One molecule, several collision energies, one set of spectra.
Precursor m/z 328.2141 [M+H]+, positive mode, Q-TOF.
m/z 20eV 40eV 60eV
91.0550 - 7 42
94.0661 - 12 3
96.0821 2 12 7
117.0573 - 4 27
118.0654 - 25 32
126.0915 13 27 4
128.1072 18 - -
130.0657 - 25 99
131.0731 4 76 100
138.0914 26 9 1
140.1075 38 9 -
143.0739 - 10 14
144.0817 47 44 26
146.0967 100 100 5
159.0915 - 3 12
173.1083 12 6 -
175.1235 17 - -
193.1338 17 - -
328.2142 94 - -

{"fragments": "140.1075 C8H14NO+; 138.0914 C8H12NO+; 128.1072 C7H14NO+; 126.0915 C7H12NO+; 96.0821 C6H10N+; 94.0661 C6H8N+; 91.0550 C7H7+", "formula": "C18H25N5O", "smiles": "Cc1ccccc1-n1cc(CNCC2CN(C3CC3)CCO2)nn1"}
